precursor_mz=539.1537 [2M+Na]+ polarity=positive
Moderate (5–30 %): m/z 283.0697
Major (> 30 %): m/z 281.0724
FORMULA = C14H14N2OS
PRECURSOR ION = C28H28N4NaO2S2+
FRAGMENTS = 281.0724 C14H14N2NaOS+
INSTRUMENT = Bruker timsTOF Pro 2
COLLISION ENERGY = 20/40/60 eV combined
CCS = 233.8
